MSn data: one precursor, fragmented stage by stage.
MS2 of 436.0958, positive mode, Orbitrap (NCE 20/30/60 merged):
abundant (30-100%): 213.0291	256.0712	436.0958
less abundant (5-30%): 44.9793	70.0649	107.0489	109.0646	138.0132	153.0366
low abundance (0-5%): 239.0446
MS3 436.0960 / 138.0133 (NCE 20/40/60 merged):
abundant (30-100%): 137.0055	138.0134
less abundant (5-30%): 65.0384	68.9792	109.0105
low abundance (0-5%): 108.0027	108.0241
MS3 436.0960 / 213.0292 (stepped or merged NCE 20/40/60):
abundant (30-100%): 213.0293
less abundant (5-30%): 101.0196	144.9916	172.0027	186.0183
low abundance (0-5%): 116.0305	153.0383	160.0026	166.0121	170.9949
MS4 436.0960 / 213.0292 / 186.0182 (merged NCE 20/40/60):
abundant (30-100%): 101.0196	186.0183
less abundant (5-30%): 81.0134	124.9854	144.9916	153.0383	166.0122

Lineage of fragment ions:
C20H20F2N3O2S2+, minus C11H13NO2S gives C9H7F2N2S+, minus CHN gives C8H6F2NS+
What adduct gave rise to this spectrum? [M+H]+. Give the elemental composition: C20H19F2N3O2S2. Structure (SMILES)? c12cc(F)cc(F)c1nc(N1CCN(C(=O)CSc3ccc(OC)cc3)CC1)s2.
